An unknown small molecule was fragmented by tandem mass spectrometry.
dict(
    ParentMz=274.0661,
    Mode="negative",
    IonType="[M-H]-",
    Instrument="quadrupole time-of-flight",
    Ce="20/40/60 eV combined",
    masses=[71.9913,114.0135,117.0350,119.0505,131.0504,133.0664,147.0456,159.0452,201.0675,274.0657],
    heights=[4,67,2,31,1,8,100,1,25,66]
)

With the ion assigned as [M-H]-, the free molecule has mass 274.0661 + 1.0073 = 275.0734.
Taking C13H13N3O2S from the 34 candidates at 10 ppm (+1.9 ppm error, RDBE 9).
My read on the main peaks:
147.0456 C9H7O2-, loss of C4H5N3S
133.0664 C9H9O-, loss of C4H3N3OS
119.0505 C8H7O-, loss of C5H5N3OS
114.0135 C3H4N3S-, loss of C10H8O2
Structure: c1(NC(=O)C2COc3ccccc3C2)nc(C)ns1 (C13H13N3O2S).
Chiral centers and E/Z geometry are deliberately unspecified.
